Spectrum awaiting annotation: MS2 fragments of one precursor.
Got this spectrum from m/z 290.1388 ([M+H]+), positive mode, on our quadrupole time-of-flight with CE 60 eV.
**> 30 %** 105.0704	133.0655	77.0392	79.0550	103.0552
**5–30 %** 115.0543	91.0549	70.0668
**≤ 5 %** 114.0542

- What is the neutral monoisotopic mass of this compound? 289.1314
- Peak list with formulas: 133.0655 C9H9O+; 105.0704 C8H9+; 77.0392 C6H5+
- What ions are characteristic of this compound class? 91.0549 = benzyl/tropylium, 77.0392 = phenyl, 70.0668 = pyrrolinium (proline/pyrrolidine immonium)
- Chemical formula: C16H19NO4
- In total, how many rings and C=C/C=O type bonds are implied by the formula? 8
- Inferred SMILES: O=C(O)C1CCCN1C(=O)CC1OCCc2ccccc21
